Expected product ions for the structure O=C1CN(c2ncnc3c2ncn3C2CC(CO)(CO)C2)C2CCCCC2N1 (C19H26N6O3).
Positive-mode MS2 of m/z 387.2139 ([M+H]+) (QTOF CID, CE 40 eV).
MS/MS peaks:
273.1467 : 100.0 (C13H17N6O+) / 387.2150 : 59.5 (C19H27N6O3+) / 359.2204 : 27.1 (C18H27N6O2+)
262.1307 : 19.2 (C12H16N5O2+) / 216.1250 : 18.9 (C11H14N5+) / 245.1516 : 18.3 (C12H17N6+)
148.0626 : 18.2 (C6H6N5+) / 330.1939 : 14.3 (C17H24N5O2+) / 290.1260 : 10.2 (C13H16N5O3+)
250.1307 : 7.9 (C11H16N5O2+) / 369.2040 : 7.2 (C19H25N6O2+) / 176.0572 : 5.7 (C7H6N5O+)
98.0975 : 5.2 (C6H12N+) / 110.0973 : 5.0 (C7H12N+) / 136.0625 : 4.6 (C5H6N5+)
342.1924 : 3.2 (C18H24N5O2+) / 228.1249 : 2.7 (C12H14N5+)
Ion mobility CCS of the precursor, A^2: 199.8
